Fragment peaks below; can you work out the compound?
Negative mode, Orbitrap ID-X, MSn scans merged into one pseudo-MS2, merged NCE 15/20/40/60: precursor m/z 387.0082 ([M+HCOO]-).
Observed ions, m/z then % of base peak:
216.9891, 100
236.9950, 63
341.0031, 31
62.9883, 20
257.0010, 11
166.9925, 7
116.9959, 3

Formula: C8H5F11O2
Smiles: FC(F)(C(F)(F)F)C(F)(F)C(F)(F)C(F)(F)CCC(=O)O
Name: 2H,2H,3H,3H-Perfluorooctanoic acid
